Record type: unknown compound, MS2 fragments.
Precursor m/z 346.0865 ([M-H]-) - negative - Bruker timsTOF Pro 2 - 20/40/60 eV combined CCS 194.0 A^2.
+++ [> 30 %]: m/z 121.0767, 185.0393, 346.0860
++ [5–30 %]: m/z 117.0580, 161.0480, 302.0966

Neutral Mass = 347.0940
Precursor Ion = C16H16N3O4S-
Fragments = 302.0966 C15H16N3O2S-; 185.0393 C7H9N2O2S-; 161.0480 C9H7NO2-; 121.0767 C7H9N2-; 117.0580 C8H7N-
Neutral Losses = CO2 (carbon dioxide) to 302.0966
Formula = C16H17N3O4S
Rdbe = 10
Groups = carboxylic acid; aniline nitrogen; sulfonamide; benzene ring; pyrazole
Smiles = Cn1nc(C2CC2)cc1S(=O)(=O)N1CCc2ccc(C(=O)O)cc21
